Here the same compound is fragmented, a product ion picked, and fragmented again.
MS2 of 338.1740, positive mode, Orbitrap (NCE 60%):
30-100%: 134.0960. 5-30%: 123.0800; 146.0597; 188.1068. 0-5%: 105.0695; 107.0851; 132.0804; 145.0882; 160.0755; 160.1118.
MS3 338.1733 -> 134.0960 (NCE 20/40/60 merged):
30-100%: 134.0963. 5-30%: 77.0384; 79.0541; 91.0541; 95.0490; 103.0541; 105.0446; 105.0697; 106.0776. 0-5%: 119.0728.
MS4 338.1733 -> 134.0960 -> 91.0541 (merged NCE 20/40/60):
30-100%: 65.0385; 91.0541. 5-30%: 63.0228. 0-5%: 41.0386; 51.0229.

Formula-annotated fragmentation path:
C21H24NO3+ -(C12H12O3)-> C9H12N+ -(C2H5N)-> C7H7+
Ion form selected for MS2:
[M+H]+
Formula:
C21H23NO3
Output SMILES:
Cc1ccc(OC(=O)C2CC(=O)N(c3ccc(C)c(C)c3)C2)cc1C
Annotated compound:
3,4-dimethylphenyl 1-(3,4-dimethylphenyl)-5-oxo-3-pyrrolidinecarboxylate
